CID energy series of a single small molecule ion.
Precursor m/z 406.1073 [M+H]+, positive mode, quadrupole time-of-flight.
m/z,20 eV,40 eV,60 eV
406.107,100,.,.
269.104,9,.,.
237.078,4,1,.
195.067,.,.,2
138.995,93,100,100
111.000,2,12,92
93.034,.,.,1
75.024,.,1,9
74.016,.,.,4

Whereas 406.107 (C21H17ClN5O2+) is the most intense fragment under gentle conditions, 138.995 (C7H4ClO+) prevails under harsh ones.
fragments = 138.995 C7H4ClO+, 111.000 C6H4Cl+
formula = C21H16ClN5O2
smiles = COCCn1c(NC(=O)c2ccccc2Cl)c(C#N)c2nc3ccccc3nc21
